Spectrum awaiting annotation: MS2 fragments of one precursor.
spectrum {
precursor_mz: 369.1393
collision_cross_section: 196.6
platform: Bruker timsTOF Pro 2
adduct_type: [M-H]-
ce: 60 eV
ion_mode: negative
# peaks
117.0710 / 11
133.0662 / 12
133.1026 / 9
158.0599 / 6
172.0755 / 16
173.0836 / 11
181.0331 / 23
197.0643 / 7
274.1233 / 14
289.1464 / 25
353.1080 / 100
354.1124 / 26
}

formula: C19H22N4O2S
smiles: Cn1nc(-c2ccncc2)cc1NS(=O)(=O)c1ccc(C(C)(C)C)cc1
